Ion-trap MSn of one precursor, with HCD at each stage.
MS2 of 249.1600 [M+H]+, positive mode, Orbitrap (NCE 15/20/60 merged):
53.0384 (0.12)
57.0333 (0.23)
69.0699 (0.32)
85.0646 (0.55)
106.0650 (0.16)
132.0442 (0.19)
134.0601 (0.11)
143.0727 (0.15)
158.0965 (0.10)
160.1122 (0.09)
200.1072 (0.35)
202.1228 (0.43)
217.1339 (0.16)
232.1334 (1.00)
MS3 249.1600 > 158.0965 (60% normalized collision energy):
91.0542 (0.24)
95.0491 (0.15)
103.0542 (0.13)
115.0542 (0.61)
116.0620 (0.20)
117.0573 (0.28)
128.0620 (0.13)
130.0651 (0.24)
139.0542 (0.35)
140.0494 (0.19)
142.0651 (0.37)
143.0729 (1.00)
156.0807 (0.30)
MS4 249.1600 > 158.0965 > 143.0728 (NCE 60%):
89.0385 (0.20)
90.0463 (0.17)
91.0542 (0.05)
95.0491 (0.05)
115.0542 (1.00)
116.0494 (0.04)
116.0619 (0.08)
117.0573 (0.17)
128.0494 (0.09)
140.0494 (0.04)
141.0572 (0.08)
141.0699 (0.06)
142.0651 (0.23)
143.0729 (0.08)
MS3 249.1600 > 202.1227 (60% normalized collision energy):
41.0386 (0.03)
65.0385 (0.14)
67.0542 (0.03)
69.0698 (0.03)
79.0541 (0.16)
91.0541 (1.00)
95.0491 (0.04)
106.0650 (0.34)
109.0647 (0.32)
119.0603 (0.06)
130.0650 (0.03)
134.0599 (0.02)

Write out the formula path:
C14H21N2O2+ -(C3H9NO2)-> C11H12N+ -(CH3)-> C10H9N+
C14H21N2O2+ -(CH5NO)-> C13H16NO+
Question: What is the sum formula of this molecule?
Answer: C14H20N2O2
Question: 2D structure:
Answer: COC1(CC(=O)Nc2cccc(CN)c2)CCC1
